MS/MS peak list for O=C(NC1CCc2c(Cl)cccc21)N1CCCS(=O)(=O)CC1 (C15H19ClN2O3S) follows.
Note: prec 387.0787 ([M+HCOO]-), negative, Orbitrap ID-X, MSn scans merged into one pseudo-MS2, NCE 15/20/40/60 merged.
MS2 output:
TALL [>30%] at m/z 63.962	148.043	341.073.
MEDIUM [5-30%] at m/z 44.998	64.970.
SHORT [<5%] at m/z 90.985.
